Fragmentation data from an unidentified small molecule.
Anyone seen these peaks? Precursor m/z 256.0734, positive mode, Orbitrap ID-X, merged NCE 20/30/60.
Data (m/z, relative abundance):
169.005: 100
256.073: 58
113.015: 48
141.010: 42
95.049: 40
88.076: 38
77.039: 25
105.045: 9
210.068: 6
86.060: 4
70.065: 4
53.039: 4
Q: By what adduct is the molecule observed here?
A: [M+H]+
Q: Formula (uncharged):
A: C12H14ClNO3
Q: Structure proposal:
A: O=C(O)C(c1ccc(Cl)cc1)N1CCOCC1
